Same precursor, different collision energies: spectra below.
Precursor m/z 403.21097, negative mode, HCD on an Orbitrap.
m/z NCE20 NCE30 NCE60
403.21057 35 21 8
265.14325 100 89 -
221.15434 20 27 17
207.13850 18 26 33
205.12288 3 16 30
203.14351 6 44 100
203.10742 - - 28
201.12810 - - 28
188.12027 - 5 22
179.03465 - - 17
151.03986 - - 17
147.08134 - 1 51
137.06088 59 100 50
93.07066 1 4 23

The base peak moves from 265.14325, C15H21O4-, at the lowest energy to 203.14351, C14H19O-, at the highest.
Q: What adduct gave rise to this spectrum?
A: [M-H]-
Q: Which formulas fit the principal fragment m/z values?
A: 265.14325 C15H21O4-; 221.15434 C14H21O2-; 207.13850 C13H19O2-; 205.12288 C13H17O2-; 203.14351 C14H19O-; 203.10742 C13H15O2-; 201.12810 C14H17O-; 188.12027 C13H16O-
Q: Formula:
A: C23H32O6
Q: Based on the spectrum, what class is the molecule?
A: Lipids and lipid-like molecules > Fatty Acyls > Fatty acid esters
Q: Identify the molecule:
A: Ustusoic acid A
Q: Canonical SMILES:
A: OC1(C(=O)O)C(CO)=CC(OC(=O)C=CC=CC=CC)C2C(C)(C)CCCC21C
Q: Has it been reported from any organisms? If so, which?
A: Aspergillus ustus
